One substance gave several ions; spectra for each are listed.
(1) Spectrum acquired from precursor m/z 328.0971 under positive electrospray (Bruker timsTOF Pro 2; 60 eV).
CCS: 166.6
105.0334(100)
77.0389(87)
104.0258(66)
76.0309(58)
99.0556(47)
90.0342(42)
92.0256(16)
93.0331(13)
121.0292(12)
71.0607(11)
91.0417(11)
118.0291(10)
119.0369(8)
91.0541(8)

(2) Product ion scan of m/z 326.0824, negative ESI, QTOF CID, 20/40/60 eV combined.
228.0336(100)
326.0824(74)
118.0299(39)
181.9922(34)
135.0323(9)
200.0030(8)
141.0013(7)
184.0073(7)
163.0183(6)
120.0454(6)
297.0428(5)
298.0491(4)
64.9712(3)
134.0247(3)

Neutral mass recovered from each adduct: 327.0898 from 328.0971 as [M+H]+, 327.0897 from 326.0824 as [M-H]-.
Suggest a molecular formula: C13H17N3O5S
Identify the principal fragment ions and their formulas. from the [M+H]+ precursor, 105.0334 C7H5O+, 99.0556 C4H7N2O+, 90.0342 C6H4N+, 77.0389 C6H5+, 76.0309 C6H4+
Give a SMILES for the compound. CCONC(=O)c1cccc(S(=O)(=O)N2CCNC(=O)C2)c1
